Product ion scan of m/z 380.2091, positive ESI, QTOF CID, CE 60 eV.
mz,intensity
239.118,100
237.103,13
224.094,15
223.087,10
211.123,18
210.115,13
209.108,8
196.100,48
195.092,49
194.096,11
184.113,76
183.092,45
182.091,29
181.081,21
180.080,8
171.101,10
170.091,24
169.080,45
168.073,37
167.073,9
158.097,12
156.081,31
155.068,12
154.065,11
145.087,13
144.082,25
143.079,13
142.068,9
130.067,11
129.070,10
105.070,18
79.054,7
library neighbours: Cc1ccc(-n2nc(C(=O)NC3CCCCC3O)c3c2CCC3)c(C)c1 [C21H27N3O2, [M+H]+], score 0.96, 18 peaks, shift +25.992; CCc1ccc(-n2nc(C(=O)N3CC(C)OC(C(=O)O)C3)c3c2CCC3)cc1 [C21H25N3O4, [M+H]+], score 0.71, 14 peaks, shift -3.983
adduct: [M+H]+
neutral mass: 379.2008
formula: C21H25N5O2
groups: amide, benzene ring, pyrazole
smiles: Cc1ccc(-n2nc(C(=O)N(C)CCc3noc(C)n3)c3c2CCC3)c(C)c1
